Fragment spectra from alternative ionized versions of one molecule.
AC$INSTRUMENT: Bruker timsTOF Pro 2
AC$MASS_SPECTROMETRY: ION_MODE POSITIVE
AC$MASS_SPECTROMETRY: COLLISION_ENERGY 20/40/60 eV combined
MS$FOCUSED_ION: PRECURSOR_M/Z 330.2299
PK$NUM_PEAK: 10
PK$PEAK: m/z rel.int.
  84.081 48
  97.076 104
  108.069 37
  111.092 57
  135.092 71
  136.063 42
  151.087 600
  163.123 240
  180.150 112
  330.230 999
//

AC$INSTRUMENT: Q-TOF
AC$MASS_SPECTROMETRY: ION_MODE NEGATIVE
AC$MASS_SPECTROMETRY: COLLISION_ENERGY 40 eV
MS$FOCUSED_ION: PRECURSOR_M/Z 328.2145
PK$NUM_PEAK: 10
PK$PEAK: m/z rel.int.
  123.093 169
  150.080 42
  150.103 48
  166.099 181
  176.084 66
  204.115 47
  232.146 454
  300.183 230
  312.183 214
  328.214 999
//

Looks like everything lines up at 329.2226 from 330.2299 as [M+H]+; 329.2218 from 328.2145 as [M-H]- neutral.
{"formula": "C18H27N5O", "fragments": "from the [M+H]+ precursor, 180.150 C10H18N3+; 163.123 C10H15N2+; 151.087 C8H11N2O+; 135.092 C8H11N2+; 97.076 C5H9N2+", "smiles": "CC(C)(C)c1cc(C(=O)N2CCCCC2c2nccn2CC)[nH]n1"}
